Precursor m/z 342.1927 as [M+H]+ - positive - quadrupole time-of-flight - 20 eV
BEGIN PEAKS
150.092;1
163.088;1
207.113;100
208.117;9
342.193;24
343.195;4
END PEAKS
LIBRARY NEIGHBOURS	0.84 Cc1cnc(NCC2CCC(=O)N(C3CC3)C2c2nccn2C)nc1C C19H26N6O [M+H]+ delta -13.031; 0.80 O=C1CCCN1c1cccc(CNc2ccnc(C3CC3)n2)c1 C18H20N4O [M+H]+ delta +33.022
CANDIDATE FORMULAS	C9H25FN9O2P (+0.4 ppm), C18H23N5O2 (+0.7 ppm), C10H27N7O4S (+2.6 ppm); 32 CHNOPSFCl formulas within 10 ppm
FORMULA	C18H23N5O2
FRAGMENTS	207.113 C11H15N2O2+
SMILES	CCn1nc(C(=O)N2CCc3ncncc3C2)c2c1C(C)OC(C)C2
